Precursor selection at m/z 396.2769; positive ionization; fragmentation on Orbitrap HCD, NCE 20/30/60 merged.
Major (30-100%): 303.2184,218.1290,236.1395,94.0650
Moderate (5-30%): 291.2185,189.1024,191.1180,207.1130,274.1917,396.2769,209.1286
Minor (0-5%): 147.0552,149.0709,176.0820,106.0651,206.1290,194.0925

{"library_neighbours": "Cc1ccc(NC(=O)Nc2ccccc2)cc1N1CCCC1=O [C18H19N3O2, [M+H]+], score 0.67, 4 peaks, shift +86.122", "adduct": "[M+H]+", "candidate_formulas": "C22H38ClN3O (-1.8 ppm), C19H41NO5S (-2.3 ppm), C23H33N5O (+2.8 ppm), C17H35F2N5O3 (-3.0 ppm), C15H37N7O3S (+4.5 ppm); 13 CHNOPSFCl formulas within 5 ppm", "formula": "C23H33N5O", "fragments": "303.2184 C17H27N4O+, 218.1290 C12H16N3O+, 94.0650 C6H8N+", "groups": "amide; secondary amine; pyridine; piperidine; pyrazole", "smiles": "CCCn1nc(C(=O)N2CCCCC2)c2c1CCC(NCCc1ccncc1)C2"}
